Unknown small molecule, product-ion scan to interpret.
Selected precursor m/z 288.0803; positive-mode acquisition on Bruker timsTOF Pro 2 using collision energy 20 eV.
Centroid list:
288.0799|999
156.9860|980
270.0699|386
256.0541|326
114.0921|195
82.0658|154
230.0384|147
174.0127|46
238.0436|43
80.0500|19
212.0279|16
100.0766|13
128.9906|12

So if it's [M+H]+, the molecule itself is 288.0803 - 1.0073 = 287.0730 Da.
41 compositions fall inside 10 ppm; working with C13H15ClFNO3 (+2.0 ppm; RDBE 6).
Interpretation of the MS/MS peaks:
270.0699 C13H14ClFNO2+, loss of water (H2O)
256.0541 C12H12ClFNO2+, loss of methanol (CH4O)
230.0384 C10H10ClFNO2+, loss of C3H6O
174.0127 C7H6ClFNO+, loss of C6H10O2
156.9860 C7H3ClFO+, loss of C6H13NO2
114.0921 C6H12NO+, loss of C7H4ClFO2
82.0658 C5H8N+, loss of C8H8ClFO3
Candidate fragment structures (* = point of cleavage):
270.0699 *CC1CC(OC)CN1C(=O)c1cc(Cl)ccc1F
174.0127 *N(*)C(=O)c1cc(Cl)ccc1F
156.9860 *C(=O)c1cc(Cl)ccc1F
114.0921 *CC1CC(OC)CN1*
Formula C13H15ClFNO3 - structure COC1CC(CO)N(C(=O)c2cc(Cl)ccc2F)C1.
